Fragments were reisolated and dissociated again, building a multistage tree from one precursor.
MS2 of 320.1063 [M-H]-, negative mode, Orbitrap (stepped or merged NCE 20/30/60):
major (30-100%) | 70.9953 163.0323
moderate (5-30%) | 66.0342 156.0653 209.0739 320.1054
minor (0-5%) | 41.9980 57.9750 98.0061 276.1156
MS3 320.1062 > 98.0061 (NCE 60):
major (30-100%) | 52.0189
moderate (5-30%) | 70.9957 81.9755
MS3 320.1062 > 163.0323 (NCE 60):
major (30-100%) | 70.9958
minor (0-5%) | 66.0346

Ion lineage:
C15H18N3O3S- -(C11H14N2O3)-> C4H4NS-
C15H18N3O3S- -(C7H11NO3)-> C8H7N2S-
Determine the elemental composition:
C15H19N3O3S
Report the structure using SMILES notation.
CCC(C)C(NC(=O)c1sc(-n2cccc2)nc1C)C(=O)O
Identify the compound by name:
EiM08-09946
